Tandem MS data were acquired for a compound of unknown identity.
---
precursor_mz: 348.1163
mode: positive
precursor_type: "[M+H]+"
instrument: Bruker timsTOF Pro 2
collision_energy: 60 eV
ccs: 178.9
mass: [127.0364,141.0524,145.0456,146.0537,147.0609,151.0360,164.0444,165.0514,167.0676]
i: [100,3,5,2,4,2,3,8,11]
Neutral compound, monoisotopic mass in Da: 347.1081
Composition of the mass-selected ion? C17H16F2N3O3+
Can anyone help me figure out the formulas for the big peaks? 167.0676 C10H9F2+; 165.0514 C10H7F2+; 164.0444 C7H6N3O2+; 147.0609 C10H8F+; 127.0364 C7H5F2+
The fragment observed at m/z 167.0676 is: C10H9F2+
Proposed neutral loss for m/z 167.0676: C7H7N3O3
State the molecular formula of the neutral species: C17H15F2N3O3
Sum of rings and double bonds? 11
Identify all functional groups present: alcohol; tertiary amine; benzene ring; pyrrolidine; furan; aryl fluoride
Write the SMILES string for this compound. OC1CC(c2cc(F)ccc2F)N(Cc2nnc(-c3ccco3)o2)C1
